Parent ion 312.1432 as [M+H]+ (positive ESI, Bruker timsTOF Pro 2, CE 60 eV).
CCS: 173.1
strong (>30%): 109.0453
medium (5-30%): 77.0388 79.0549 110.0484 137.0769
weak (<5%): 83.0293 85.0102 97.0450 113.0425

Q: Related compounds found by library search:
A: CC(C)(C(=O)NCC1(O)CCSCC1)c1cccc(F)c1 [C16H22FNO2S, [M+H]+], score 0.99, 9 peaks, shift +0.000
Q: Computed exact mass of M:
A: 311.1355
Q: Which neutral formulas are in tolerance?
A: C14H16F3N5 (+0.5 ppm), C16H22FNO2S (+1.3 ppm), C13H20F3NO4 (+4.8 ppm), C9H19F2N7OS (+6.2 ppm); 27 CHNOPSFCl formulas within 10 ppm
Q: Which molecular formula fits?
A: C16H22FNO2S
Q: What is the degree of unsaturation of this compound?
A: 6
Q: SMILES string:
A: CC(C)(C(=O)NCC1(O)CCSCC1)c1ccc(F)cc1
